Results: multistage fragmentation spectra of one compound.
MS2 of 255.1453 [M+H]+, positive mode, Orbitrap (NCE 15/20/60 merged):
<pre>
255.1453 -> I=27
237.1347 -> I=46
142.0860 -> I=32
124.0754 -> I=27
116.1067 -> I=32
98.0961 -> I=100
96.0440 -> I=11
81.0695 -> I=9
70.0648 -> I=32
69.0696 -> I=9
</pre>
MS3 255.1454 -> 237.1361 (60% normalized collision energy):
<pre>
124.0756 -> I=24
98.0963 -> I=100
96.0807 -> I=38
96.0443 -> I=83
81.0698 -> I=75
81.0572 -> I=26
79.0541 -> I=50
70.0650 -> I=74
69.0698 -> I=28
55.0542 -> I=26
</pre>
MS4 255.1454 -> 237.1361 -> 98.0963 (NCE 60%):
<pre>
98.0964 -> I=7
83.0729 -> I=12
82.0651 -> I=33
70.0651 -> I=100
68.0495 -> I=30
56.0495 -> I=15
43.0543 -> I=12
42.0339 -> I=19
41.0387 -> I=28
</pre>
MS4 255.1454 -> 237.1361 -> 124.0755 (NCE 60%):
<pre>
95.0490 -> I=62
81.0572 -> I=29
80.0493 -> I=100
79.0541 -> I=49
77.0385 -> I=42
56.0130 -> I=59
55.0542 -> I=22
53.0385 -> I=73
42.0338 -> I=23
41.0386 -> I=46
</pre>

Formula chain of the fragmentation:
C11H19N4O3+ -(H2O)-> C11H17N4O2+ -(C5H5N3O2)-> C6H12N+
C11H19N4O3+ -(H2O)-> C11H17N4O2+ -(C4H7N3O)-> C7H10NO+
{"formula": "C11H18N4O3", "smiles": "Cc1nc(CNC(=O)N2CCCC(C)(O)C2)no1"}
